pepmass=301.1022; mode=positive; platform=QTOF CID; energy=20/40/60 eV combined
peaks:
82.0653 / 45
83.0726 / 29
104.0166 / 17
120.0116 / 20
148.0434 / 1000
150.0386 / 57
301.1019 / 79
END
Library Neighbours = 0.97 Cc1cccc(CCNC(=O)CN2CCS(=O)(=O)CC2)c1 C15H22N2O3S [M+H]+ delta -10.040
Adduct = [M+H]+
Neutral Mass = 300.0944
Formula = C13H17FN2O3S
Fragments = 148.0434 C5H10NO2S+; 82.0653 C5H8N+
Groups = amide, sulfone, tertiary amine, benzene ring, aryl fluoride
Name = 2-(1,1-dioxo-1lambda6-thiomorpholin-4-yl)-N-(3-fluoro-4-methylphenyl)acetamide
Smiles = Cc1ccc(NC(=O)CN2CCS(=O)(=O)CC2)cc1F
